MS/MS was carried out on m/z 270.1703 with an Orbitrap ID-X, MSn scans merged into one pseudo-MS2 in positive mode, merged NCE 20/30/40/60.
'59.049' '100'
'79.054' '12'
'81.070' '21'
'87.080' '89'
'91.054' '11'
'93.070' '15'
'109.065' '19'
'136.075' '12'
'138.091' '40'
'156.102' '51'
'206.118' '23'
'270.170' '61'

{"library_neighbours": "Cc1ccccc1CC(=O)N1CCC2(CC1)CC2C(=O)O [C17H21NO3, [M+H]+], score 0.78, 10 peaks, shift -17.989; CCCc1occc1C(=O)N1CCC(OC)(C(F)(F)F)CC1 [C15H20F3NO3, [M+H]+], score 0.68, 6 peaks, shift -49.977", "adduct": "[M+H]+", "formula": "C14H23NO4", "groups": "carboxylic acid, amide, piperidine", "smiles": "CCOC(CC)C(=O)N1CCC2(CC1)CC2C(=O)O"}
